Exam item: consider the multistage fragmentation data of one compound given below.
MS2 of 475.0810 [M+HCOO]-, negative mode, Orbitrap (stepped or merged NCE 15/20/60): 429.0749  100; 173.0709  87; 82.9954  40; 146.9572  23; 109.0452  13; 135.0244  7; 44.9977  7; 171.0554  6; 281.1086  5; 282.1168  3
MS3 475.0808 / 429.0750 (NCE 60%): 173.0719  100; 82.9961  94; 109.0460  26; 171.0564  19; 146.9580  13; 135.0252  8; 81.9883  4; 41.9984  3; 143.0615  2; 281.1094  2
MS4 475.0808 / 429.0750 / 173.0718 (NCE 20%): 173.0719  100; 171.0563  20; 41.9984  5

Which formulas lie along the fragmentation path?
C22H20FN2O5S2-, minus CH2O2 gives C21H18FN2O3S2-, minus C11H9FO2S2 gives C10H9N2O-
Question: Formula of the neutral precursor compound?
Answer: C21H19FN2O3S2
Question: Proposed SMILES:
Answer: O=C(Cc1ccc(F)cc1)Nc1ccc2c(c1)N(S(=O)(=O)c1cccs1)CCC2
